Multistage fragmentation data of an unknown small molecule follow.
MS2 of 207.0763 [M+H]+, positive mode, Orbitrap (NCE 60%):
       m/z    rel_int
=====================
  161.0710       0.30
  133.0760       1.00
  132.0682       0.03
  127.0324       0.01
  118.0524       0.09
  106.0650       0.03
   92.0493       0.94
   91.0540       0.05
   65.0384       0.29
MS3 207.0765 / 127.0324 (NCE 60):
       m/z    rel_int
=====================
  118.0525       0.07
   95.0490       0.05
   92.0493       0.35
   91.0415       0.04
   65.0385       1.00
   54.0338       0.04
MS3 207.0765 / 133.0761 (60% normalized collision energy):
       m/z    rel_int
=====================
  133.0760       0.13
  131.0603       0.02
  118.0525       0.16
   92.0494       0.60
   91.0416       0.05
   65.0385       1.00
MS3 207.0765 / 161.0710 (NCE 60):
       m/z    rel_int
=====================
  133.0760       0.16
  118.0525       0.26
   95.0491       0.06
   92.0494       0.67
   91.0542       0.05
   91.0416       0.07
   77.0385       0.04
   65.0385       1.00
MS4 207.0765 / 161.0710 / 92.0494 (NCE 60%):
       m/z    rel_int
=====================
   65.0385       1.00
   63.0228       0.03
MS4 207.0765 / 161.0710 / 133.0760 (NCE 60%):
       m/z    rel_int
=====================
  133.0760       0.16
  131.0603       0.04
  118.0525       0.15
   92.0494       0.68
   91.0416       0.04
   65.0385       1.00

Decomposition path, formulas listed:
C10H11N2O3+, minus C2H2O3 gives C8H9N2+
C10H11N2O3+, minus CH2O2 gives C9H9N2O+, minus CO gives C8H9N2+
{"formula": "C10H10N2O3", "smiles": "Cn1c(=O)n(CC(=O)O)c2ccccc21"}
